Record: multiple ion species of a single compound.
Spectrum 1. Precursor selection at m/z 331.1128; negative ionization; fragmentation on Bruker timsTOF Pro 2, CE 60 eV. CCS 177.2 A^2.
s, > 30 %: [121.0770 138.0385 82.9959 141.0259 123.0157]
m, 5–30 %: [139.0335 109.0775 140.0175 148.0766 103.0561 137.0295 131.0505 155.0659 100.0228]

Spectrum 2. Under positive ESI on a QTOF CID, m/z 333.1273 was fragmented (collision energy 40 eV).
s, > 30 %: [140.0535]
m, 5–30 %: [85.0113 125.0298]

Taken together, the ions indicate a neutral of 332.1201 from 331.1128 as [M-H]-; 332.1200 from 333.1273 as [M+H]+.
Formula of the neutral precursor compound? C17H20N2O3S
Top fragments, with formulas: from the [M-H]- precursor, 140.0175 C6H6NOS-; 139.0335 C6H7N2S-; 138.0385 C7H8NS-; 123.0157 C6H5NS-; 82.9959 C4H3S-
Annotation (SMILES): CCc1nc(C(C)NC(=O)CCc2ccc(C(=O)O)cc2)cs1
